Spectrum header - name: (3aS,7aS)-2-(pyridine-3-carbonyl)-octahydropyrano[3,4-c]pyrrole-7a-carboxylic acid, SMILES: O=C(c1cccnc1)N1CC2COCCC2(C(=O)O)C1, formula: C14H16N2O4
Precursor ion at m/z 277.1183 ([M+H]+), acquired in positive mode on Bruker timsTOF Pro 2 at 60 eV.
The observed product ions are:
77.039[7] C6H5+;78.034[46] C5H4N+;79.055[6] C6H7+;80.050[100] C5H6N+;81.070[2] C6H9+;82.066[4] C5H8N+;93.057[2] C6H7N+;94.066[5] C6H8N+;95.050[3] C6H7O+;106.029[6] C6H4NO+;108.045[93] C6H6NO+;135.056[3] C7H7N2O+
Collision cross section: 168.2
